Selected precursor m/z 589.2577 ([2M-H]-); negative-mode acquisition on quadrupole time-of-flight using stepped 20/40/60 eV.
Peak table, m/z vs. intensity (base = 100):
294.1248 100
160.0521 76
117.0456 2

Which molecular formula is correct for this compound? C17H17N3O2. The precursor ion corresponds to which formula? C34H33N6O4-. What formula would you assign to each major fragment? 294.1248 C17H16N3O2-, 160.0521 C8H6N3O-. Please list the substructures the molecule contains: methoxy, benzene ring, pyrimidine. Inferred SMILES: n1c(NCCc2ccc(OC)cc2)[nH]c(=O)c2ccccc12.
